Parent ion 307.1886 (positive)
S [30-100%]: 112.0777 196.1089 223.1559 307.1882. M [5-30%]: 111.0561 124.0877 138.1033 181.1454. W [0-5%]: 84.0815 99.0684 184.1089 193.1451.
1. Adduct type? [M+H]+
2. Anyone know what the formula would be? C14H22N6O2
3. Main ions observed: 223.1559 C11H19N4O+; 196.1089 C9H14N3O2+; 112.0777 C6H10NO+
4. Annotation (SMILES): Cc1nnc(C2CN(Cc3n[nH]c(C(C)C)n3)CC(C)O2)o1
5. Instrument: Bruker timsTOF Pro 2
6. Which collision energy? 20/40/60 eV combined
7. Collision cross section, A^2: 169.6
